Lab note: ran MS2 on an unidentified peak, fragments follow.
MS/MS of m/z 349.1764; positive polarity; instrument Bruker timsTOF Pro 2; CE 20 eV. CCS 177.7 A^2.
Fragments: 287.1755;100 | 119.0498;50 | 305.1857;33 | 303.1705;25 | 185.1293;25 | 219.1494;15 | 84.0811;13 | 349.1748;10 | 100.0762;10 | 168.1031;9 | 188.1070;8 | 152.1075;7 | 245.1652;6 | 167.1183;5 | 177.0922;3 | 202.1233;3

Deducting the [M+H]+ adduct from the precursor gives 349.1764 - 1.0073 = 348.1691 Da.
Note: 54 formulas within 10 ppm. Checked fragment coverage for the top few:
C11H24N8O3S -0.2 ppm, 97%
C18H24N2O5 +1.7 ppm, 100%
C12H25N6O4P +4.7 ppm, 100%
C11H21FN8O4 +6.2 ppm, 100%
Equal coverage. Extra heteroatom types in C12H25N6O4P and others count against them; C18H24N2O5 stands (+1.7 ppm, RDBE 8).
Product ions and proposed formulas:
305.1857 C17H25N2O3+, loss of carbon dioxide (CO2)
303.1705 C17H23N2O3+, loss of formic acid (or H2O + CO) (CH2O2)
287.1755 C17H23N2O2+, loss of CH2O3
219.1494 C13H19N2O+, loss of C5H6O4
185.1293 C9H17N2O2+, loss of C9H8O3
168.1031 C9H14NO2+, loss of C9H11NO3
119.0498 C8H7O+, loss of C10H18N2O4
100.0762 C5H10NO+, loss of C13H15NO4
84.0811 C5H10N+, loss of C13H15NO5; tetrahydropyridinium (piperidine type)
Pieces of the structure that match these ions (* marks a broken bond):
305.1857 *C(C)(OC)C(=O)N1CCC(NC(=O)c2cccc(C)c2)CC1
303.1705 *C(C)(OC)C(=O)N1CCC(NC(=O)c2cccc(C)c2)CC1
219.1494 *N1CCC(NC(=O)c2cccc(C)c2)CC1
185.1293 *NC1CCN(C(=O)C(*)(C)OC)CC1
Matched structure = 2-methoxy-2-methyl-3-[4-(3-methylbenzamido)piperidin-1-yl]-3-oxopropanoic acid, C18H24N2O5, COC(C)(C(=O)O)C(=O)N1CCC(NC(=O)c2cccc(C)c2)CC1
